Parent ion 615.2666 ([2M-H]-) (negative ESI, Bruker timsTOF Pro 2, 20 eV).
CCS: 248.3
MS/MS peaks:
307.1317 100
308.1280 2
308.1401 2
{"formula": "C15H20N2O5", "precursor_ion": "C30H39N4O10-"}
